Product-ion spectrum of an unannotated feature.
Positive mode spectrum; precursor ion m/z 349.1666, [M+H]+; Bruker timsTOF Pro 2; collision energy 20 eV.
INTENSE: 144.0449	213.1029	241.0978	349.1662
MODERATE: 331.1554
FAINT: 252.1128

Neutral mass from [M+H]+: 349.1666 - 1.0073 = 348.1593 Da.
My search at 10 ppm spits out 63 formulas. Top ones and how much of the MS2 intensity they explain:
C12H22ClFN8O +1.2 ppm, 100%
C11H22FN8O2P +1.7 ppm, 100%
C20H20N4O2 +2.0 ppm, 100%
C18H25N2O3P -2.7 ppm, 100%
C13H17FN10O +6.4 ppm, 100%
Tie-break: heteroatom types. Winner C20H20N4O2 (+2.0 ppm, RDBE 13); runner-up C18H25N2O3P needs more element kinds.
Assigned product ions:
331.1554 C20H19N4O+, loss of water (H2O)
241.0978 C14H13N2O2+, loss of C6H8N2
213.1029 C13H13N2O+, loss of C7H8N2O
144.0449 C9H6NO+, loss of C11H15N3O
Parts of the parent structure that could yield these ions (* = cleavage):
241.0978 *C(=O)C1CCCN1C(=O)c1cccc2[nH]ccc12
213.1029 *C1CCCN1C(=O)c1cccc2[nH]ccc12
144.0449 *C(=O)c1cccc2[nH]ccc12
The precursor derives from (2S)-1-(1H-indole-4-carbonyl)-N-(6-methylpyridin-2-yl)pyrrolidine-2-carboxamide (C20H20N4O2), SMILES Cc1cccc(NC(=O)C2CCCN2C(=O)c2cccc3[nH]ccc23)n1.
